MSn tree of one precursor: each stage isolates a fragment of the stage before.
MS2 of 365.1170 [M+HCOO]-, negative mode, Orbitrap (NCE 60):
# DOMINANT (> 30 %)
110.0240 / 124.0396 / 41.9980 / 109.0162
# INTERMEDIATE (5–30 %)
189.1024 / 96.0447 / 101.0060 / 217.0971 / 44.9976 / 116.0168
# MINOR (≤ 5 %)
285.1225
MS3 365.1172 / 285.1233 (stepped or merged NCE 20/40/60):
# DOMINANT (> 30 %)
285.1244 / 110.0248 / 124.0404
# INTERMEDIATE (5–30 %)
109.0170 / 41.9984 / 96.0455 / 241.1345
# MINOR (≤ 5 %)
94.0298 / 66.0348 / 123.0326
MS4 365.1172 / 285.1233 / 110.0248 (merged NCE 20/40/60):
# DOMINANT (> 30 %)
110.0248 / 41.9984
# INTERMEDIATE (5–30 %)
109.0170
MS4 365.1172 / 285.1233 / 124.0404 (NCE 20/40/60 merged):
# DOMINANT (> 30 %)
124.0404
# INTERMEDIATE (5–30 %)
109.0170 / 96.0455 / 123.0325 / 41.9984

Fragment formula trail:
C17H21N2O5S-, minus CH4O2S gives C16H17N2O3-, minus C11H13NO gives C5H4NO2-
C17H21N2O5S-, minus CH4O2S gives C16H17N2O3-, minus C10H11NO gives C6H6NO2-
FORMULA: C16H20N2O3S
SMILES: Cc1cc(C)c(NC(=O)CN2C(=O)CSC(C)C2=O)c(C)c1
